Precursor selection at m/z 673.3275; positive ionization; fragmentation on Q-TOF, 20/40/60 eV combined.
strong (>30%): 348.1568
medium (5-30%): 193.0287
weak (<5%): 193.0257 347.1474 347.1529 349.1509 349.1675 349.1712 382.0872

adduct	[2M+Na]+
neutral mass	325.1678
formula	C20H23NO3
groups	amide; phenol; benzene ring
smiles	O=C(NC1CCOC2(CCCC2)C1)c1ccc2ccccc2c1O
